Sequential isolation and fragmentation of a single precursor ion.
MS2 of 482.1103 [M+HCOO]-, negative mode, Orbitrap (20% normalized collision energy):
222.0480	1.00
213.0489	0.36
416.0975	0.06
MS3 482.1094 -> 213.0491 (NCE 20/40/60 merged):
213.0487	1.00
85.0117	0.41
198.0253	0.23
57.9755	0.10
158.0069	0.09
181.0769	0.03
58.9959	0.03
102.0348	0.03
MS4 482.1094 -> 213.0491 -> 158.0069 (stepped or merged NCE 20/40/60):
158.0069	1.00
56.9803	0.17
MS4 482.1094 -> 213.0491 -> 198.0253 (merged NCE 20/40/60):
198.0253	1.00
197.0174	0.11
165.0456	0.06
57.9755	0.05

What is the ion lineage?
C23H18F2N5O3S- -(C11H9F2N3O3)-> C12H9N2S- -(C3H5N)-> C9H4NS-
C23H18F2N5O3S- -(C11H9F2N3O3)-> C12H9N2S- -(CH3)-> C11H6N2S-
{"formula": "C22H17F2N5OS", "smiles": "CC(c1nc(-c2ccc(C#N)cc2)cs1)C(O)(Cn1cncn1)c1ccc(F)cc1F", "name": "Ravuconazole"}
